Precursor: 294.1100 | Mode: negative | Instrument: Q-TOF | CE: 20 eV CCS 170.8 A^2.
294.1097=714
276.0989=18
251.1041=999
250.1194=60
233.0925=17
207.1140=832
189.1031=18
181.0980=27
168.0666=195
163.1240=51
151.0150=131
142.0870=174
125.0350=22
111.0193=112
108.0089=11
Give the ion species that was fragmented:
[M-H]-
Formula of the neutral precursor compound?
C13H17N3O5
Which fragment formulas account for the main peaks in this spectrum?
250.1194 C12H16N3O3-, 168.0666 C8H10NO3-, 151.0150 C6H3N2O3-, 142.0870 C7H12NO2-, 111.0193 C4H3N2O2-
Structure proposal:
O=C(Cn1ccc(=O)[nH]c1=O)NC1(C(=O)O)CCCCC1
